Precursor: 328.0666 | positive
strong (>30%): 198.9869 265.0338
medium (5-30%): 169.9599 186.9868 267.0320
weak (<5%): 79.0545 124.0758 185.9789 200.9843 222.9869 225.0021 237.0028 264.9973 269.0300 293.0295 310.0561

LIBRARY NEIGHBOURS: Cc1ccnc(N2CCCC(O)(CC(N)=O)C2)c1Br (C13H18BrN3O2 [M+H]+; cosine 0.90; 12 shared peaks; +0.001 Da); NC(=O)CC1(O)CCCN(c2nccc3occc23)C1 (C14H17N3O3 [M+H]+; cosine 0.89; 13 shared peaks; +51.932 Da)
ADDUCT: [M+H]+
FORMULA: C13H18BrN3O2
PRECURSOR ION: C13H19BrN3O2+
FRAGMENTS: 265.0338 C12H14BrN2+, 198.9869 C7H8BrN2+, 186.9868 C6H8BrN2+
GROUPS: amide, alcohol, pyridine, piperidine, aryl bromide
SMILES: Cc1cc(Br)cnc1N1CCCC(O)(CC(N)=O)C1
INSTRUMENT: Bruker timsTOF Pro 2
COLLISION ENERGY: 40 eV
CCS: 164.2
